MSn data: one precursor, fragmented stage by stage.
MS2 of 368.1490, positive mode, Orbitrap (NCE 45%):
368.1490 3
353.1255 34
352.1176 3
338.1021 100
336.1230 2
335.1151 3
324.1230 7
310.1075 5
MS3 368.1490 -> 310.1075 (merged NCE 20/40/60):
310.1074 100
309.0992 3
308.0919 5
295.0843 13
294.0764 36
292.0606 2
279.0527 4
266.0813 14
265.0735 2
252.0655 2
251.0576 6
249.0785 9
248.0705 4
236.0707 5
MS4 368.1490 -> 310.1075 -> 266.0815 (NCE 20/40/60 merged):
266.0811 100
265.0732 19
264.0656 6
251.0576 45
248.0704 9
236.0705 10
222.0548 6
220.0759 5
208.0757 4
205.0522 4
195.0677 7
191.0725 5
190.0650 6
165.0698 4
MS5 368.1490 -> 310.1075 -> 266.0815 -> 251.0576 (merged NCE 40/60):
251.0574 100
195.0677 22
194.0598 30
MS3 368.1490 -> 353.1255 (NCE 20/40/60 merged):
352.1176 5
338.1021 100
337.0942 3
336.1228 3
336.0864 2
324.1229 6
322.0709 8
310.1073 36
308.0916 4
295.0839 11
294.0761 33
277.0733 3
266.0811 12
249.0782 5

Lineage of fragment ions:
C21H22NO5+ -(C3H6O)-> C18H16NO4+ -(C2H4O)-> C16H12NO3+ -(CH3)-> C15H9NO3+
C21H22NO5+ -(CH3)-> C20H19NO5+
adduct: [M+H]+
formula: C21H21NO5
smiles: COc1cc2c(cc1OC)-c1cc3ccc(OC)c(OC)c3c(=O)n1CC2
name: Oxypalmatine
main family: Menispermaceae
